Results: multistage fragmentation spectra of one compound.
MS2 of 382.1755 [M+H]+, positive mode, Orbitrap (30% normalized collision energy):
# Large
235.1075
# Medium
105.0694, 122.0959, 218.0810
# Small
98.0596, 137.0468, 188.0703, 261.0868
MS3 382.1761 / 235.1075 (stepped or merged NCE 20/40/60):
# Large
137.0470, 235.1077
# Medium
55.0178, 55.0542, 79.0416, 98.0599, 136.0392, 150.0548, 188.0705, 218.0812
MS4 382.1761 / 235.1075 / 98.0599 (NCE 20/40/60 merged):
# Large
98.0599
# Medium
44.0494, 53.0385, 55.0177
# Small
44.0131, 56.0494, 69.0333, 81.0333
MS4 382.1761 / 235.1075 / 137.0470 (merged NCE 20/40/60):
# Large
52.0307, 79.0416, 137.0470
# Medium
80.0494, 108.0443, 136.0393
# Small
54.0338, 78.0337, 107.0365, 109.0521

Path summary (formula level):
C21H24N3O4+, minus C9H9NO gives C12H15N2O3+, minus C7H7NO2 gives C5H8NO+
C21H24N3O4+, minus C9H9NO gives C12H15N2O3+, minus C5H8NO gives C7H7NO2+
- Deduce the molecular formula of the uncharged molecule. C21H23N3O4
- Proposed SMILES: O=C(NCCc1ccccc1)NCC1CC(=O)N(c2ccc3c(c2)OCO3)C1
